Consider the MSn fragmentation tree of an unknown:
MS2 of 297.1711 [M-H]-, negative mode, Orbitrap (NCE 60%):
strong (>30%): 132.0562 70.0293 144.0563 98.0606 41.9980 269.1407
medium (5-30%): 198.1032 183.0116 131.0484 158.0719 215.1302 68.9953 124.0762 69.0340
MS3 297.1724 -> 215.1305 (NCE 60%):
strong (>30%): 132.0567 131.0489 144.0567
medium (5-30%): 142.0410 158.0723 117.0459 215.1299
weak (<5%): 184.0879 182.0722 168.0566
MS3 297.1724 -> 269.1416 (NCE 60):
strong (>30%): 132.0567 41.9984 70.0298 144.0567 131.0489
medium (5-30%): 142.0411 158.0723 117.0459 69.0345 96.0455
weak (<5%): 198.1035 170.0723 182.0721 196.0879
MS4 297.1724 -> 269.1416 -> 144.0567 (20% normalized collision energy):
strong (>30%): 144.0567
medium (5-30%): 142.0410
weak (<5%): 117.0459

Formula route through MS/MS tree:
C17H21N4O- -(C5H6O)-> C12H15N4-
C17H21N4O- -(C2H4)-> C15H17N4O- -(C7H11NO)-> C8H6N3-
{"formula": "C17H22N4O", "smiles": "O=C(NC1CCN(c2nc3ccccc3[nH]2)CC1)C1CCC1"}
